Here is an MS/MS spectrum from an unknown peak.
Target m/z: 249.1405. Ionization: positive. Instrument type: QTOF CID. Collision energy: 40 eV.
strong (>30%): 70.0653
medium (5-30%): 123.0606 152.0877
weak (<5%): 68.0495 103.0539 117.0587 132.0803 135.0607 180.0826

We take [M+H]+, so the intact neutral weighs 249.1405 - 1.0073 = 248.1332 Da.
Of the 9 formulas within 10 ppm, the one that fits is C14H17FN2O (+3.0 ppm, RDBE 7).
Interpretation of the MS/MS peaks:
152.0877 C9H11FN+, loss of C5H7NO
132.0803 C9H10N+, loss of C5H8FNO
123.0606 C8H8F+, loss of C6H10N2O
70.0653 C4H8N+, loss of C10H10FNO; pyrrolinium (proline/pyrrolidine immonium)
Pretty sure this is O=C(C1CCCN1)N1CCc2cc(F)ccc2C1 - formula checks out as C14H17FN2O.
